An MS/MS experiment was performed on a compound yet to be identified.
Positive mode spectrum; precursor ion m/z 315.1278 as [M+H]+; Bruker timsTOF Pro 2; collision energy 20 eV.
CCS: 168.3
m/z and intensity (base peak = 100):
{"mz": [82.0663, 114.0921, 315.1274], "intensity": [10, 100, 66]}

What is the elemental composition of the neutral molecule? C15H20ClFN2O2. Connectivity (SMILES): C1(OC)CC(C(=O)NCCc2ccc(F)cc2Cl)N(C)C1.
